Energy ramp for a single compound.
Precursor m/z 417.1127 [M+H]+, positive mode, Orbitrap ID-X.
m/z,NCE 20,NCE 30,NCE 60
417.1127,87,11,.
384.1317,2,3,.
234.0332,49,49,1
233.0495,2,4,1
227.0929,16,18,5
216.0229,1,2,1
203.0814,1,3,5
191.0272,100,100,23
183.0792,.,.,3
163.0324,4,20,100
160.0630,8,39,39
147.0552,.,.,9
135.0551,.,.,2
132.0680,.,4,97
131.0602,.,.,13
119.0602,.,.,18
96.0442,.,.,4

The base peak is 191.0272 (C9H7N2OS+) when the collision energy is low and 163.0324 (C8H7N2S+) when it is high.
1. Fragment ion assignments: 227.0929 C12H11N4O+, 191.0272 C9H7N2OS+, 163.0324 C8H7N2S+, 160.0630 C9H8N2O+, 132.0680 C8H8N2+, 131.0602 C8H7N2+, 119.0602 C7H7N2+
2. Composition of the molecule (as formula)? C21H16N6O2S
3. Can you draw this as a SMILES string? Cc1ccc(-c2cc3c(=O)[nH]nc(SCc4cc(=O)n5ccccc5n4)n3n2)cc1
